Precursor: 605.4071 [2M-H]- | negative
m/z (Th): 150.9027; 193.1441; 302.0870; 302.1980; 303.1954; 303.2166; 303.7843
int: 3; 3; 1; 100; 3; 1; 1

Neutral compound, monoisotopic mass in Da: 303.2059. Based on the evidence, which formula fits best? C16H25N5O. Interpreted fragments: 302.1980 C16H24N5O-. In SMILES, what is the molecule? Cc1noc(C)c1CN1CCCCC1c1n[nH]c(C(C)C)n1. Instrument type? Bruker timsTOF Pro 2. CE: 20 eV.
